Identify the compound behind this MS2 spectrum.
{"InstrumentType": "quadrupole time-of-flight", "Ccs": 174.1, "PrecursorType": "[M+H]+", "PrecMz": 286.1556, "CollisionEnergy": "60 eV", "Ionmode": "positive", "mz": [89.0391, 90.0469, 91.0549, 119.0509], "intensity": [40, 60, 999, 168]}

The [M+H]+ assignment implies a neutral mass of 286.1556 - 1.0073 = 285.1483 Da.
At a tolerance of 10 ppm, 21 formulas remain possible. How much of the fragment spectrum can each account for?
C9H19N9S -0.3 ppm, 100%
C13H20FN3O3 -1.9 ppm, 100%
C16H19N3O2 +2.1 ppm, 100%
C11H20ClN7 +5.1 ppm, 100%
Spectrum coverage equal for C16H19N3O2 and C9H19N9S. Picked C16H19N3O2, +2.1 ppm, RDBE 9.
My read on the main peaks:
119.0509 C8H7O+, loss of C8H13N3O
91.0549 C7H7+, loss of C9H13N3O2; benzyl/tropylium
90.0469 C7H6+, loss of C9H14N3O2
89.0391 C7H5+, loss of C9H15N3O2
Substructure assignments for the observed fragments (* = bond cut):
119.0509 *Cc1cccc(C(*)=O)c1
91.0549 *Cc1cccc(*)c1
90.0469 *Cc1cccc(*)c1
89.0391 *Cc1cccc(*)c1
ID: c1nc(C)c(C)c(=O)n1Cc1cccc(C(=O)N(C)C)c1  FORMULA: C16H19N3O2
